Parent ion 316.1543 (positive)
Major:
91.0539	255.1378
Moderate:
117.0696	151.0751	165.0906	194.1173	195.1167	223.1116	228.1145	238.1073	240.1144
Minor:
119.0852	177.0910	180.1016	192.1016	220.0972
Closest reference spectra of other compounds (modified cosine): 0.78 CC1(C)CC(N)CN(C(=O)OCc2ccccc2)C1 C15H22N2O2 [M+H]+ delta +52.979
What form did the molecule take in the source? [M+H]+
Which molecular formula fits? C18H21NO4
Identify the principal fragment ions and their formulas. 238.1073 C12H16NO4+; 117.0696 C9H9+; 91.0539 C7H7+
Which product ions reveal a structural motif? 91.0539 = benzyl/tropylium
Which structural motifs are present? methoxy, carbamate, benzene ring
Canonical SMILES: c1(OC)cc(CCNC(=O)OCc2ccccc2)ccc1OC
MS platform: Orbitrap ID-X
CE: NCE 20
